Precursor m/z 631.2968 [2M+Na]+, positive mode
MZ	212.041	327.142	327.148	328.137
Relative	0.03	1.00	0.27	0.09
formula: C15H20N4O3
smiles: c1ccoc1-c1nn(C)cc1NC(=O)N1CCCOCC1C
instrument: Bruker timsTOF Pro 2
collision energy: 20/40/60 eV combined
ccs: 236.9
